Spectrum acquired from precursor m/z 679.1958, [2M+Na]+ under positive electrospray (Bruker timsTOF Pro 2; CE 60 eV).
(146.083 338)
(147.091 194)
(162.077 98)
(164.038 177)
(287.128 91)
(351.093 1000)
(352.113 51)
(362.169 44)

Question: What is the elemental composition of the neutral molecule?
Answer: C13H20N4O2S2
Question: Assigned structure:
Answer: CCc1nc(NS(=O)(=O)c2cn(CC(C)C)cn2)sc1C
